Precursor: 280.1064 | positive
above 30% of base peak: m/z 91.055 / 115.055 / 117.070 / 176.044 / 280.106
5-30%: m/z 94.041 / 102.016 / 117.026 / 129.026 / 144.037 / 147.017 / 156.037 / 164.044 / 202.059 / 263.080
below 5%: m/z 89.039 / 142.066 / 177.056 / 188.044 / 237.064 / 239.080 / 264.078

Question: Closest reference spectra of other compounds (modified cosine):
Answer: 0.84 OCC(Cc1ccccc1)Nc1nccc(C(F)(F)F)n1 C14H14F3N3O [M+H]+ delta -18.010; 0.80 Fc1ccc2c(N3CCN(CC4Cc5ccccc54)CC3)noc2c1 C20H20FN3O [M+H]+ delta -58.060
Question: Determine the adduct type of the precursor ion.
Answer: [M+H]+
Question: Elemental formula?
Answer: C14H12F3N3
Question: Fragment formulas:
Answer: 176.044 C6H5F3N3+; 164.044 C5H5F3N3+; 117.070 C9H9+; 115.055 C9H7+; 91.055 C7H7+
Question: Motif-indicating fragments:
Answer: 91.055 = benzyl/tropylium
Question: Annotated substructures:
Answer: benzene ring; pyrimidine; trifluoromethyl
Question: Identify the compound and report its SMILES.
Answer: FC(F)(F)c1ccnc(NC2CC2c2ccccc2)n1
Question: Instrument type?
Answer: Bruker timsTOF Pro 2
Question: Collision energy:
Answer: 20/40/60 eV combined
Question: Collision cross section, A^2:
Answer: 161.6
